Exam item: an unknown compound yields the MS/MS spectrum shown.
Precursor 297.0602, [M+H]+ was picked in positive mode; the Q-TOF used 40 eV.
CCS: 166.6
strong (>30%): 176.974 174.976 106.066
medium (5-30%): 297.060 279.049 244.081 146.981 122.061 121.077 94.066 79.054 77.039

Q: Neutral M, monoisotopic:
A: 296.0528
Q: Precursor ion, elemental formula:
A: C14H12ClF2N2O+
Q: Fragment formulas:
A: 279.049 C14H10ClF2N2+; 244.081 C14H10F2N2+; 174.976 C7H2ClF2O+; 146.981 C6H2ClF2+; 121.077 C7H9N2+; 106.066 C7H8N+; 94.066 C6H8N+; 77.039 C6H5+
Q: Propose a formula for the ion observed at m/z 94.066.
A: C6H8N+
Q: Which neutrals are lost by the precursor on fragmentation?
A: H2O (water) to 279.049
Q: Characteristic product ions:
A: 77.039 = phenyl
Q: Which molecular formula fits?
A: C14H11ClF2N2O
Q: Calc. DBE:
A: 9
Q: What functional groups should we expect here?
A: amide; benzene ring; pyridine; aryl fluoride; aryl chloride
Q: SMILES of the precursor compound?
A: Cc1ccc(CNC(=O)c2cc(F)c(F)cc2Cl)cn1
